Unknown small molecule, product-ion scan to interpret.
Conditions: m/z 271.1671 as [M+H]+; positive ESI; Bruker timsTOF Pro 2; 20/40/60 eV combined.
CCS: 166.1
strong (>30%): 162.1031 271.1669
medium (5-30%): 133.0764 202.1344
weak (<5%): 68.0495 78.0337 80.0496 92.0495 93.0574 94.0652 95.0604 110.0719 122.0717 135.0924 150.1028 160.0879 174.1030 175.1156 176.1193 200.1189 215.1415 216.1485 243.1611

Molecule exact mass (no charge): 270.1593
Elemental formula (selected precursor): C14H19N6+
Determine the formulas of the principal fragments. 202.1344 C12H16N3+, 162.1031 C9H12N3+, 133.0764 C8H9N2+
Which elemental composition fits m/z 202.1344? C12H16N3+
Seeing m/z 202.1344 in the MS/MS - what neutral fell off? C2H3N3
Formula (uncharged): C14H18N6
What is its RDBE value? 9
Does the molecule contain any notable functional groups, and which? aniline nitrogen; pyrrolidine; pyrimidine
2D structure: n1c[nH]c(C2CCN(c3cc(C)nc(C4CC4)n3)C2)n1
